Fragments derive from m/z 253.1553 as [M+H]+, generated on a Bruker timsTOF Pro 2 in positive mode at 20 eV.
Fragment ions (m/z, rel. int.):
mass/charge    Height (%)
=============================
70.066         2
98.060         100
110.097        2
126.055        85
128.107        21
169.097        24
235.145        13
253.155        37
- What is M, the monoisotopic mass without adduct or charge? 252.1474
- Precursor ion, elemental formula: C13H21N2O3+
- Base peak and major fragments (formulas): 235.145 C13H19N2O2+; 169.097 C8H13N2O2+; 128.107 C7H14NO+; 126.055 C6H8NO2+; 98.060 C5H8NO+
- Which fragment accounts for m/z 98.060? C5H8NO+
- Neutral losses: H2O (water) to 235.145
- Proposed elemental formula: C13H20N2O3
- Total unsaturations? 5
- What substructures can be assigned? amide, lactam
- Deduced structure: N1(CC(=O)N2CCOCC3(CC3)C2)CCCC1=O
- Known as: 1-(2-{5-oxa-8-azaspiro[2.6]nonan-8-yl}-2-oxoethyl)pyrrolidin-2-one
